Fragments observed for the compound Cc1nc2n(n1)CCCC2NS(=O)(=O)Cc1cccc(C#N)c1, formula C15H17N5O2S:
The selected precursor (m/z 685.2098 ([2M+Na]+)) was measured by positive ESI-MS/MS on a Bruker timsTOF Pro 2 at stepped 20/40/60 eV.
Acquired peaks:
strong (>30%): 354.100 [C15H17N5NaO2S+]
medium (5-30%): 685.206
CCS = 237.7
